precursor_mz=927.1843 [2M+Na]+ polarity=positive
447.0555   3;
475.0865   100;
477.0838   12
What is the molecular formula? C21H22ClFN2O4S
How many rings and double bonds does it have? 11
Instrument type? Bruker timsTOF Pro 2
Energy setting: 60 eV
Collision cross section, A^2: 277.6
